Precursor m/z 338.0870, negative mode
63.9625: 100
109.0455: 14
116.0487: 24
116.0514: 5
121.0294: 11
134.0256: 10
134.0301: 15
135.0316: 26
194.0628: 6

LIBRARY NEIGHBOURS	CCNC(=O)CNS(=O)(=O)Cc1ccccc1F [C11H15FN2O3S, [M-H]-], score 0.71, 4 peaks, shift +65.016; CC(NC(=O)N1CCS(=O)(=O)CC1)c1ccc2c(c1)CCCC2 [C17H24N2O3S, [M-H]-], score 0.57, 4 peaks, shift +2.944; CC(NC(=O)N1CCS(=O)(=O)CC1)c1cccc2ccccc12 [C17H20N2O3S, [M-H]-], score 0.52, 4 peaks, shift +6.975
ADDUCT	[M-H]-
FORMULA	C16H18FNO4S
RDBE	8
SMILES	COc1ccc(OC)c(CNS(=O)(=O)Cc2ccccc2F)c1
NAME	N-[(2,5-dimethoxyphenyl)methyl]-1-(2-fluorophenyl)methanesulfonamide
INSTRUMENT	Bruker timsTOF Pro 2
COLLISION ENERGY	60 eV
CCS	176.9
